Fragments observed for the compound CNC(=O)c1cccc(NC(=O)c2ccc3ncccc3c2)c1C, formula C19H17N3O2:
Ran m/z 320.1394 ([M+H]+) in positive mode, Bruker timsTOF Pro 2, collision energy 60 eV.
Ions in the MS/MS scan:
77.038	8
101.039	14
128.050	100
129.057	48
156.045	21
CCS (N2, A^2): 175.2
